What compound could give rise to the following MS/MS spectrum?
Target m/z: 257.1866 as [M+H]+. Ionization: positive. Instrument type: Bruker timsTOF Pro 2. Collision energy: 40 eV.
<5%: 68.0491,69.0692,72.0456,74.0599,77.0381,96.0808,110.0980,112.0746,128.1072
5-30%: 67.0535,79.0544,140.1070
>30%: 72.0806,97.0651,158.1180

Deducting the [M+H]+ adduct from the precursor gives 257.1866 - 1.0073 = 256.1793 Da.
Entry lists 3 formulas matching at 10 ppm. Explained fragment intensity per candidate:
C13H24N2O3 +2.5 ppm, 99%
C11H21FN6 -7.2 ppm, 73%
C13H24F4 -8.2 ppm, 0%
The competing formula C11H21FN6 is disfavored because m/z 158.1180, explained by C13H24N2O3 as C8H16NO2+, is not a subformula ion of it.
Going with C13H24N2O3 here - most fragments fit it, +2.5 ppm off, RDBE 3.
Fragment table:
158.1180 C8H16NO2+, loss of C5H9NO
140.1070 C8H14NO+, loss of C5H11NO2
97.0651 C6H9O+, loss of C7H16N2O2
79.0544 C6H7+, loss of C7H18N2O3
72.0806 C4H10N+, loss of C9H15NO3; valine immonium
69.0692 C5H9+, loss of C8H16N2O3
67.0535 C5H7+, loss of C8H18N2O3
Candidate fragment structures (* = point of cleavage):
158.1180 *N1CCOC2(CCOCC2)C1
97.0651 *CC1(*)CCOCC1
72.0806 *C(N)C(C)C
With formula C13H24N2O3, the structure that explains the spectrum is CC(C)C(N)C(=O)N1CCOC2(CCOCC2)C1.
